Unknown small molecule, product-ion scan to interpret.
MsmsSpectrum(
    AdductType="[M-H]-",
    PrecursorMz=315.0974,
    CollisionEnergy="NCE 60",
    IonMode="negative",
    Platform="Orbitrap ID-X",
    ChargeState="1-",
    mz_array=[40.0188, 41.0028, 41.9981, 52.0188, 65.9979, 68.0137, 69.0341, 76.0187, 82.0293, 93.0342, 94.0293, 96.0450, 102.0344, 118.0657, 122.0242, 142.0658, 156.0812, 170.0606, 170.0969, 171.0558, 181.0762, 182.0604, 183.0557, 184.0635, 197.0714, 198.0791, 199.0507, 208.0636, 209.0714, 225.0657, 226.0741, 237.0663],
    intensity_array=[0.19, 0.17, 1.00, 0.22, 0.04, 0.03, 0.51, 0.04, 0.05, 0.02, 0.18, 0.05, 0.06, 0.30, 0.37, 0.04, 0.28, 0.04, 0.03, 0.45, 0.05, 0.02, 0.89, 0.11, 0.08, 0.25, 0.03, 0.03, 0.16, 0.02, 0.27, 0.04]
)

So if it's [M-H]-, the molecule itself is 315.0974 + 1.0073 = 316.1047 Da.
27 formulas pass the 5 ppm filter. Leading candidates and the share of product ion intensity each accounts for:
C10H17N6O4P -0.7 ppm, 99%
C9H13FN8O4 +0.9 ppm, 100%
C16H16N2O5 -3.9 ppm, 100%
Result: C16H16N2O5 (-3.9 ppm, RDBE 10). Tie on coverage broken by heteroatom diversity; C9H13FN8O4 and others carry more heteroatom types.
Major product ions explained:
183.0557 C11H7N2O-, loss of C5H8O4
122.0242 C6H4NO2-, loss of C10H11NO3
118.0657 C8H8N-, loss of C8H7NO5
52.0188 C3H2N-, loss of C13H13NO5
41.9981 CNO-, loss of C15H15NO4; cyanate
Best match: CC(NC(=O)c1noc2c1COCC2)(C(=O)O)c1ccccc1 [C16H16N2O5]
